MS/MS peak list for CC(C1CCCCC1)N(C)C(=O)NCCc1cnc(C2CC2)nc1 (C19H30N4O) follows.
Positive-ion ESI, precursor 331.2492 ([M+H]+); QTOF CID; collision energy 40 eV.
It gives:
{97.077, 7}[C5H9N2+] {111.117, 2}[C8H15+] {134.085, 18}[C8H10N2+] {147.092, 66}[C9H11N2+] {164.119, 5}[C9H14N3+] {190.098, 100}[C10H12N3O+] {221.140, 5}[C11H17N4O+]
